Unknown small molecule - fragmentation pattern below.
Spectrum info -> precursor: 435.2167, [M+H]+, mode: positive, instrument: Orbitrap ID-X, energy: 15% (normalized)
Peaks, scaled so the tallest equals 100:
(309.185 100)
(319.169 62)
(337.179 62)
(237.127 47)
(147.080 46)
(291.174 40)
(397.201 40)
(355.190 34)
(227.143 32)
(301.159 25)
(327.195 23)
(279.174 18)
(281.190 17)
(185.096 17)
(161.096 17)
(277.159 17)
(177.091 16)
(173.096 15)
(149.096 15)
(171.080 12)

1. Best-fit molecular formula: C24H31FO6
2. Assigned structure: CC(=O)OCC(=O)C1(O)C(C)CC2C3CCC4=CC(=O)C=CC4(C)C3(F)C(O)CC21C
3. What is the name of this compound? Dexamethasone acetate
